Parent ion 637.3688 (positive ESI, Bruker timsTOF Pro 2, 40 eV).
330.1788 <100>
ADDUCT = [2M+Na]+
NEUTRAL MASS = 307.1896
FORMULA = C16H25N3O3
